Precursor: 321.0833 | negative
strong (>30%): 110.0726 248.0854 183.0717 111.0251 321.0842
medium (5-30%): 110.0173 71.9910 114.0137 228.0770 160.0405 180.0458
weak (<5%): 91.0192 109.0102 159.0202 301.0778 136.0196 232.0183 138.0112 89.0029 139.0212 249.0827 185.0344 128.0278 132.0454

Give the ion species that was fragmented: [M-H]-
Identify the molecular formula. C14H15FN4O2S
MS2 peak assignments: 160.0405 C9H6NO2-; 111.0251 C6H4FO-; 91.0192 C6H3O-
Identify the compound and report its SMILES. Cc1nsc(N2CCN(C(=O)c3ccc(O)cc3F)CC2)n1
Title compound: 3-fluoro-4-[4-(3-methyl-1,2,4-thiadiazol-5-yl)piperazine-1-carbonyl]phenol
Which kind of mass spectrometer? Bruker timsTOF Pro 2
Which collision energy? 40 eV
Collision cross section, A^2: 178.3
